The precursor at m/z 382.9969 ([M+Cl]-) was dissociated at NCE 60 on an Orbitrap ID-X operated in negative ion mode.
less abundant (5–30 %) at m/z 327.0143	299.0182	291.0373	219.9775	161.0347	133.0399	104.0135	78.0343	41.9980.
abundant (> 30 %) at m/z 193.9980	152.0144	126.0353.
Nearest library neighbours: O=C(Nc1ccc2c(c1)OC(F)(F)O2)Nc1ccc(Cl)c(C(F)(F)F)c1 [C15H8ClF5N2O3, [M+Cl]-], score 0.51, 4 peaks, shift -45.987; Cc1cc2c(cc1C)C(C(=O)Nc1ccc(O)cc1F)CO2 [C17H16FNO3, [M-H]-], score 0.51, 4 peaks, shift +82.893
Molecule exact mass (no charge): 348.0289
Molecular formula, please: C14H9ClF4N2O2
What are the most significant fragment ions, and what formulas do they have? 327.0143 C14H7ClF3N2O2-; 291.0373 C14H6F3N2O2-; 193.9980 C7H4ClF3N-; 78.0343 C5H4N-; 41.9980 CNO-
What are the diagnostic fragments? 41.9980 = cyanate
Which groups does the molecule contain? phenol; urea; benzene ring; trifluoromethyl; aryl fluoride; aryl chloride
Molecular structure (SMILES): c1(C(F)(F)F)cc(NC(=O)Nc2ccc(O)cc2F)ccc1Cl
